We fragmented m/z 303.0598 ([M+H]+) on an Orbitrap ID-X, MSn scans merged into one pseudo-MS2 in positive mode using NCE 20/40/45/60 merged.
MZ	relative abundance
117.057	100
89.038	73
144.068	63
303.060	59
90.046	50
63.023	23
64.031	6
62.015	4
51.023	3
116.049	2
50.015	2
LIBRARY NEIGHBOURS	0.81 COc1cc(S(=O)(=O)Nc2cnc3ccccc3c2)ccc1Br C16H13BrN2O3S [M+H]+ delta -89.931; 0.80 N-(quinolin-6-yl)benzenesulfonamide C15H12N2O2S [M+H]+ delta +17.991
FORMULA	C15H11FN2O2S
PRECURSOR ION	C15H12FN2O2S+
SMILES	O=S(=O)(Nc1cnc2ccccc2c1)c1ccc(F)cc1
NAME	4-FLUORO-N-(QUINOLIN-3-YL)BENZENESULFONAMIDE
